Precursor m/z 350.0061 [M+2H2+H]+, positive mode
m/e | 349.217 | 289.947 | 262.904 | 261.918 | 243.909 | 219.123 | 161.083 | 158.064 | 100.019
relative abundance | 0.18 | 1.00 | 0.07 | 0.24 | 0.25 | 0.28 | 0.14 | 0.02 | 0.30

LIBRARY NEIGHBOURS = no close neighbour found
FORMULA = C12H12BrNO4S
PRECURSOR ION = C12H17BrNO4S+
GROUPS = carboxylic acid, sulfonamide, benzene ring, aryl bromide
SMILES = O=C(O)c1ccc(Br)cc1S(=O)(=O)NC1C=CCC1
NAME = 4-bromo-2-[(cyclopent-2-en-1-yl)sulfamoyl]benzoic acid
INSTRUMENT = Bruker timsTOF Pro 2
COLLISION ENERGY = 20/40/60 eV combined
CCS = 161.9
